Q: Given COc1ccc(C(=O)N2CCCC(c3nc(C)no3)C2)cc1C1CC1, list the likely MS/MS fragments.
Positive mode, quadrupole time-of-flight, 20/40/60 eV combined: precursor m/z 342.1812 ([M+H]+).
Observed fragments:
large (> 30 %): [175.076 [C11H11O2+]]
medium (5–30 %): [91.054 [C7H7+] / 115.055 [C9H7+] / 132.057 [C7H6N3+]]
small (≤ 5 %): [103.055 [C8H7+] / 104.062 [C8H8+] / 117.070 [C9H9+] / 131.050 [C9H7O+] / 147.081 [C10H11O+] / 342.181 [C19H24N3O3+]]
Collision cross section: 184.0
